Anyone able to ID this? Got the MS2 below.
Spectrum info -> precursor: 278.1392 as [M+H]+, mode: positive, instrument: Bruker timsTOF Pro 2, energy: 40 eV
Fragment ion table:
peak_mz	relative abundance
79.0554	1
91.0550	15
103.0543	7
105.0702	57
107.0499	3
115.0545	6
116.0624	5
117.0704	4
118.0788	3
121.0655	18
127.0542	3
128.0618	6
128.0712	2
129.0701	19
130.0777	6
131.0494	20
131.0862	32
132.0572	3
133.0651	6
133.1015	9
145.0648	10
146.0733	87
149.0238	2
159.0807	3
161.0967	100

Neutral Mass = 277.1314
Formula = C15H19NO4
Groups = carboxylic acid, amide, methoxy, benzene ring
Smiles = COc1cc(C2(C(=O)NCCC(=O)O)CC2)ccc1C
